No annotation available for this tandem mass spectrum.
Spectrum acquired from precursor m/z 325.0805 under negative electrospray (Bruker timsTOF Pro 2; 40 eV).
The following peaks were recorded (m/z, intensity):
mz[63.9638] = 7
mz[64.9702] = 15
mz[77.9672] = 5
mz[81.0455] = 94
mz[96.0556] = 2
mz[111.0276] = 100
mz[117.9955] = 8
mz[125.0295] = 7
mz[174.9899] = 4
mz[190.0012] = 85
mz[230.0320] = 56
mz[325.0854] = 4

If [M-H]- is correct, the neutral compound is 325.0805 + 1.0073 = 326.0878 Da.
10 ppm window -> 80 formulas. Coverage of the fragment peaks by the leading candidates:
C10H19FN4O3S2 -1.5 ppm, 100%
C13H18N4O2S2 +2.0 ppm, 100%
C11H23N2O3PS2 -3.1 ppm, 99%
Tied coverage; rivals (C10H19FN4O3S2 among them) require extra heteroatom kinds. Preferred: C13H18N4O2S2, +2.0 ppm, RDBE 7.
Explained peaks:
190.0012 C6H8NO2S2-, loss of C7H9N3
174.9899 C6H7O2S2-, loss of C7H10N4
111.0276 C6H7S-, loss of C7H10N4O2S
81.0455 C4H5N2-, loss of C9H12N2O2S2
77.9672 NO2S-, loss of C13H17N3S
64.9702 HO2S-, loss of C13H16N4S
63.9638 O2S-, loss of C13H17N4S
Proposed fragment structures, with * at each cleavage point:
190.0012 *NS(=O)(=O)c1cc(C)c(C)s1
174.9899 *S(=O)(=O)c1cc(C)c(C)s1
111.0276 *c1cc(C)c(C)s1
77.9672 *NS(*)(=O)=O
Structure: Cc1cc(S(=O)(=O)NCc2nnc(C)n2C2CC2)sc1C (C13H18N4O2S2).
